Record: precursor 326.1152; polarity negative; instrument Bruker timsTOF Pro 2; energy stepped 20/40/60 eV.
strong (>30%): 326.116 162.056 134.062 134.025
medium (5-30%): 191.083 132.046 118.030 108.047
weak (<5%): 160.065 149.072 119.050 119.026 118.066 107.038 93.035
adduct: [M-H]-
candidate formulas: C17H17N3O4 (+1.7 ppm), C16H22ClNO4 (-3.8 ppm), C11H19F2N3O6 (-5.2 ppm), C8H16F3N9S (+7.1 ppm); 49 CHNOPSFCl formulas within 10 ppm
formula: C17H17N3O4
fragments: 162.056 C9H8NO2-; 134.062 C8H8NO-; 134.025 C7H4NO2-; 118.030 C7H4NO-; 108.047 C6H6NO-
rdbe: 11
smiles: COc1ccc(CNC(=O)C(C)n2c(=O)oc3ccccc32)cn1
name: N-[(6-methoxypyridin-3-yl)methyl]-2-(2-oxo-2,3-dihydro-1,3-benzoxazol-3-yl)propanamide
